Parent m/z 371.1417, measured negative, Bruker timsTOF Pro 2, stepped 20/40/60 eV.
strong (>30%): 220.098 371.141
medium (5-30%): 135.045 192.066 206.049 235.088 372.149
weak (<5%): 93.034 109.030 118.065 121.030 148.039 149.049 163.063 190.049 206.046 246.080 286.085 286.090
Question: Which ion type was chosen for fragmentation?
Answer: [M-H]-
Question: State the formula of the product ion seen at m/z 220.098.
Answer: C12H14NO3-
Question: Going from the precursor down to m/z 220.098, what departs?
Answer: C8H6FNO
Question: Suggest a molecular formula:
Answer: C20H21FN2O4
Question: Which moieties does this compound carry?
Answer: amide, benzene ring, aryl fluoride
Question: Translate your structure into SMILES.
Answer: CCN(CC(=O)NCc1ccc(F)cc1)C(=O)c1ccc2c(c1)OCCO2
